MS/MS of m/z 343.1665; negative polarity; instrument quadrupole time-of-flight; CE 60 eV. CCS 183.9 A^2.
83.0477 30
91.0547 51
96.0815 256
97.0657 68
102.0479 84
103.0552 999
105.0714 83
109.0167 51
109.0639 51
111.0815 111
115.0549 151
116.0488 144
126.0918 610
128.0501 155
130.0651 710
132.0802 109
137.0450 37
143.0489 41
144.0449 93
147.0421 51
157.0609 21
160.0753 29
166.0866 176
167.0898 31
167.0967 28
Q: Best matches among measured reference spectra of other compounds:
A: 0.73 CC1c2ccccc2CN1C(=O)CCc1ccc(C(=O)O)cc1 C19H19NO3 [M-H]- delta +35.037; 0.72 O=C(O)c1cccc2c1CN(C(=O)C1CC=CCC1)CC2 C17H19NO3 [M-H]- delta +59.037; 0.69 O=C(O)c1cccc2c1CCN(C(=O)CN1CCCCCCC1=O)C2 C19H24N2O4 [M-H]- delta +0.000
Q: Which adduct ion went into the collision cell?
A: [M-H]-
Q: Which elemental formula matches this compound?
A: C19H24N2O4
Q: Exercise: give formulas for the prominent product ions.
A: 130.0651 C9H8N-, 126.0918 C7H12NO-, 103.0552 C8H7-
Q: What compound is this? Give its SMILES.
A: O=C(O)c1cccc2c1CN(C(=O)CN1CCCCCCC1=O)CC2
